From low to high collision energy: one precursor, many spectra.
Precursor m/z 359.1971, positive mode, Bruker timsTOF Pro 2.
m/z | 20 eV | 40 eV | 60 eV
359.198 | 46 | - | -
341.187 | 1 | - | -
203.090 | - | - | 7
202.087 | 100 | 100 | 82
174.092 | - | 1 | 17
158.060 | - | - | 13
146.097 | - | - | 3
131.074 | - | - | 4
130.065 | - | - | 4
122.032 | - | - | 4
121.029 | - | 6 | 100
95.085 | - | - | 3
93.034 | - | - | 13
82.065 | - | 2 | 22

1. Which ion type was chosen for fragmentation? [M+H]+
2. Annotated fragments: 202.087 C12H12NO2+; 174.092 C11H12NO+; 158.060 C10H8NO+; 93.034 C6H5O+; 82.065 C5H8N+
3. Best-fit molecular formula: C20H26N2O4
4. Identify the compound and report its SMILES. O=C(O)CCC1CCCN(C(=O)c2ccc(N3CCCCC3=O)cc2)C1
